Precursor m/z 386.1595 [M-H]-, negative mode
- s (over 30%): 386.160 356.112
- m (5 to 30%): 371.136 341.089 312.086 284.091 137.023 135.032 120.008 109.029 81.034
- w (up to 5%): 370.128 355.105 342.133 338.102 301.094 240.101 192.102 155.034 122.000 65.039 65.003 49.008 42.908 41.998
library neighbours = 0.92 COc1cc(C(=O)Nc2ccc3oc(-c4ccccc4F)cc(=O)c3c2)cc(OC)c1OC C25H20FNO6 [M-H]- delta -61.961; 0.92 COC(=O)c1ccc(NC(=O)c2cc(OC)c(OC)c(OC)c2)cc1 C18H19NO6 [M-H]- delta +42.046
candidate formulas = C16H25F4NO5 (-0.3 ppm), C17H26F5NOS (+3.2 ppm), C21H25NO6 (-3.6 ppm), C17H21F4N5O (-3.7 ppm), C12H27F2N7OS2 (-4.9 ppm); 41 CHNOPSFCl formulas within 5 ppm
formula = C21H25NO6
fragments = 371.136 C20H21NO6-, 370.128 C20H20NO6-, 356.112 C19H18NO6-, 312.086 C17H14NO5-, 284.091 C16H14NO4-, 240.101 C15H14NO2-, 135.032 C7H5NO2-, 81.034 C5H5O-
neutral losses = CH3 (a methyl radical) to 371.136
smiles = COc1cc(C(=O)Nc2ccc(C(=O)OCC(C)C)cc2)cc(OC)c1OC
instrument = Orbitrap ID-X
collision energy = merged NCE 20/45/60
